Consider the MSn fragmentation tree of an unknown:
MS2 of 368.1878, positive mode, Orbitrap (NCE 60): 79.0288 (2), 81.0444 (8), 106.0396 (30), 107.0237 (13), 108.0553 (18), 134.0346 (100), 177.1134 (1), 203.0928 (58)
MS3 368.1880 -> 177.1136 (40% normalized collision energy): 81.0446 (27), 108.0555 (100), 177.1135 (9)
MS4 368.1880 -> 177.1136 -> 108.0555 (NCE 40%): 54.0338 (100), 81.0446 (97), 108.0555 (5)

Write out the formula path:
C20H23FN5O+ -(C11H10FNO)-> C9H13N4+
{"adduct": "[M+H]+", "formula": "C20H22FN5O", "smiles": "CC(C)c1nnc2ccc(NC(=O)NC3CC(c4cccc(F)c4)C3)cn12"}
